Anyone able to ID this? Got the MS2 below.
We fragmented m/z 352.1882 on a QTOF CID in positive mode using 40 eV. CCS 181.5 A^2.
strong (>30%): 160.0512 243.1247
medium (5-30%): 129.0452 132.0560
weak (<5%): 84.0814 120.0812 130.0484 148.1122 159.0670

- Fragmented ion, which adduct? [M+H]+
- Formula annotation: C18H21N7O
- Identify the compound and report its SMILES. Cc1nc2c(C(=O)N3CCCC3Cn3cc(C4CC4)nn3)ccnc2[nH]1
